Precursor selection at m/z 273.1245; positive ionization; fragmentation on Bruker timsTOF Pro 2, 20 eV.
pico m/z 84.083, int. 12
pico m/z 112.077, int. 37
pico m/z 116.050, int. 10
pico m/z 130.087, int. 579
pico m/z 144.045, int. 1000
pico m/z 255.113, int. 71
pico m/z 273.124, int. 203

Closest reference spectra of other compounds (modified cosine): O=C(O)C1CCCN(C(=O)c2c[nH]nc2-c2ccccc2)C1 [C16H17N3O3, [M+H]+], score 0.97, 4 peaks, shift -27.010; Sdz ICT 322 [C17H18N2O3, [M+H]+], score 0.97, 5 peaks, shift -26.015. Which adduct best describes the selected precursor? [M+H]+. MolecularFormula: C15H16N2O3. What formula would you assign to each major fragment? 255.113 C15H15N2O2+; 144.045 C9H6NO+; 130.087 C6H12NO2+; 112.077 C6H10NO+. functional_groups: carboxylic acid; amide; benzene ring; indole; piperidine. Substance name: 1-(1H-indole-3-carbonyl)piperidine-3-carboxylic acid. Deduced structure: C1CCC(C(=O)O)CN1C(=O)c1c[nH]c2ccccc12.
